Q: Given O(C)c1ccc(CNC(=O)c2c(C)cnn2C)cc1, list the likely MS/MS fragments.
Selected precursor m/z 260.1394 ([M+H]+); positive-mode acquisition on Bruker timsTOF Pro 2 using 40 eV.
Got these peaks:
77.039 : 8 "C6H5+"
78.047 : 4 "C6H6+"
91.055 : 7 "C7H7+"
97.077 : 5 "C5H9N2+"
121.065 : 100 "C8H9O+"
